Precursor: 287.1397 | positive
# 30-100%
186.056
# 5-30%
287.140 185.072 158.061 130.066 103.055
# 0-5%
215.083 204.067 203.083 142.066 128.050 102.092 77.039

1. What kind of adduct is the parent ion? [M+H]+
2. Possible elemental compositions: C16H18N2O3 (+2.4 ppm), C16H18F4 (-7.1 ppm), C9H15FN8O2 (+7.8 ppm); 30 CHNOPSFCl formulas within 10 ppm
3. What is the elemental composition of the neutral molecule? C16H18N2O3
4. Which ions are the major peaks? 186.056 C11H8NO2+; 185.072 C11H9N2O+; 158.061 C10H8NO+; 142.066 C10H8N+; 130.066 C9H8N+; 77.039 C6H5+
5. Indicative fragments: 77.039 = phenyl
6. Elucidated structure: Cc1cccc2c(O)c(C(=O)NC3CCOCC3)cnc12
7. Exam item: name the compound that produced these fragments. 4-hydroxy-8-methyl-N-(oxan-4-yl)quinoline-3-carboxamide
8. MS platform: Bruker timsTOF Pro 2
9. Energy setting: stepped 20/40/60 eV
10. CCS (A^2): 169.3
